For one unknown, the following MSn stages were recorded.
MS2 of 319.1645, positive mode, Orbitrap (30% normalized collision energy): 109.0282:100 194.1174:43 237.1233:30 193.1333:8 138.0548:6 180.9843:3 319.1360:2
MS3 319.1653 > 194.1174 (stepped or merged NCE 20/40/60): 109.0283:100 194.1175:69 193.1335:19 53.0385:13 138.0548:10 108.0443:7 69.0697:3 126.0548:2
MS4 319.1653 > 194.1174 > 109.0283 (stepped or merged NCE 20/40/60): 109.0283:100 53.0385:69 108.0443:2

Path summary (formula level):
C17H23N2O4+ -(C6H7NO2)-> C11H16NO2+ -(C5H11N)-> C6H5O2+
Adduct: [M+H]+
Formula: C17H22N2O4
Smiles: Cc1ccc(C(=O)NCC(C)(C)CNC(=O)c2ccc(C)o2)o1
Name: N-{2,2-dimethyl-3-[(5-methyl-2-furoyl)amino]propyl}-5-methyl-2-furamide
